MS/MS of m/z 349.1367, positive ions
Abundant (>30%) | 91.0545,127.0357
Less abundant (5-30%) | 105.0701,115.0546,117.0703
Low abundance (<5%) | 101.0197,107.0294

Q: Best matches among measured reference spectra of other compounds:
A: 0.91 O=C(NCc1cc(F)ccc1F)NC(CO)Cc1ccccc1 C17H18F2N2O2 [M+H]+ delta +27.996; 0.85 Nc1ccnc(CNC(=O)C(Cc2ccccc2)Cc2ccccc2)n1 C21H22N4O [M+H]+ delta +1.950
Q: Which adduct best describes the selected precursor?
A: [M+H]+
Q: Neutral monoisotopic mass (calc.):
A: 348.1285
Q: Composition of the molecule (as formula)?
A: C18H18F2N2O3
Q: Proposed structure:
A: O=C(NC(CO)Cc1ccccc1)NC1COc2cc(F)cc(F)c21
Q: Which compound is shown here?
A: 3-(4,6-difluoro-2,3-dihydro-1-benzofuran-3-yl)-1-[(2S)-1-hydroxy-3-phenylpropan-2-yl]urea
Q: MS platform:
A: Bruker timsTOF Pro 2
Q: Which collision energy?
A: 60 eV
Q: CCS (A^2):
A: 175.8
